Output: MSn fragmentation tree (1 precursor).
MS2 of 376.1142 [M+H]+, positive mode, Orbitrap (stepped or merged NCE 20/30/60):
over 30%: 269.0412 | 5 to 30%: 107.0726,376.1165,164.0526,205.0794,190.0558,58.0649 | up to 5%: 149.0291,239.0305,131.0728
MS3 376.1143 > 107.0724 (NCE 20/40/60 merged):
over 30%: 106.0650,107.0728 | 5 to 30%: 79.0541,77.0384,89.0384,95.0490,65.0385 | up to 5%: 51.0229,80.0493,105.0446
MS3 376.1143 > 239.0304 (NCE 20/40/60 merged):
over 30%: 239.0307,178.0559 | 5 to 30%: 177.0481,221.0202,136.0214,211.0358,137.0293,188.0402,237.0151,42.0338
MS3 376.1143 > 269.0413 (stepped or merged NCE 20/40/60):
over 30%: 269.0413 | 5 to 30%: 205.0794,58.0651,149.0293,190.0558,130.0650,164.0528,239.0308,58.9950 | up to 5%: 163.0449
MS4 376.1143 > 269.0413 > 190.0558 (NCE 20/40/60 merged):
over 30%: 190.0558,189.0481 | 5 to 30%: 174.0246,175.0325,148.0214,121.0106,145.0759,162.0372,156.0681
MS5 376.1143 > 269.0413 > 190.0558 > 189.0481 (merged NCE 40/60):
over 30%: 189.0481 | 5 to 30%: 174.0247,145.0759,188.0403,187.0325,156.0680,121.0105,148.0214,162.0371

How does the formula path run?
C18H22N3O2S2+ -(C11H13N2O2S2)-> C7H9N+
C18H22N3O2S2+ -(C8H11NO)-> C10H11N2OS2+
C18H22N3O2S2+ -(C7H9N)-> C11H13N2O2S2+ -(CH3O2S)-> C10H10N2S+ -(H)-> C10H9N2S+
1. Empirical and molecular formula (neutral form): C18H21N3O2S2
2. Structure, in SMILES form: N(c1cccc(C)c1)S(=O)(=O)c1c(C)sc(C)c1-c1n[nH]c(C)c1C
3. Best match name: 4-(3,4-DIMETHYL-1H-PYRAZOL-5-YL)-2,5-DIMETHYL-N-(3-METHYLPHENYL)THIOPHENE-3-SULFONAMIDE
